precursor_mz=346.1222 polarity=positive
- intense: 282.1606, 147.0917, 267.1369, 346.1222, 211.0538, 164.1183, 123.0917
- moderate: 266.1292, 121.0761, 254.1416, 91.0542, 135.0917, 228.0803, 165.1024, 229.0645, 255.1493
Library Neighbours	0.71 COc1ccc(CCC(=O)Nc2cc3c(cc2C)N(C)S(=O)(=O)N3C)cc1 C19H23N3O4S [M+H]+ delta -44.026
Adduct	[M+H]+
Candidate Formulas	C17H19N3O3S (+0.6 ppm), C13H22ClF2NO5 (-1.5 ppm), C13H23F3NO2PS (+2.9 ppm), C11H20N7O2PS (+3.6 ppm); 37 CHNOPSFCl formulas within 5 ppm
Formula	C17H19N3O3S
Precursor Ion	C17H20N3O3S+
Fragments	282.1606 C17H20N3O+, 267.1369 C16H17N3O+, 211.0538 C9H11N2O2S+, 164.1183 C9H14N3+, 147.0917 C9H11N2+
Diagnostic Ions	91.0542 = benzyl/tropylium
Rdbe	10
Smiles	Cc1cc2c(cc1NC(=O)Cc1ccccc1)N(C)S(=O)(=O)N2C
Instrument	Orbitrap ID-X
Collision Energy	30% (normalized)
